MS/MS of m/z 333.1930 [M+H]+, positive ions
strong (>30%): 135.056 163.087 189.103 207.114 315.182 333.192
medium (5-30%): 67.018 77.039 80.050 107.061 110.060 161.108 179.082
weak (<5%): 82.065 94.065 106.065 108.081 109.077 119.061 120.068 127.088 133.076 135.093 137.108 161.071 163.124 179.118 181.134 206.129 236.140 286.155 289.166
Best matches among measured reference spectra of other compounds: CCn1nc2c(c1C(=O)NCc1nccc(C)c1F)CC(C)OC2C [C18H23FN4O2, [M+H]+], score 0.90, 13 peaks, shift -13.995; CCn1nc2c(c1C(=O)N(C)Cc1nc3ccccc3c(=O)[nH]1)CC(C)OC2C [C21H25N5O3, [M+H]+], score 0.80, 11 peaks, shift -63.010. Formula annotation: C17H24N4O3. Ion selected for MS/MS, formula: C17H25N4O3+. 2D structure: CCc1cnc(CNC(=O)c2c3c(nn2CC)C(C)OC(C)C3)o1. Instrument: Bruker timsTOF Pro 2. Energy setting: 20/40/60 eV combined. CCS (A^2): 186.5.
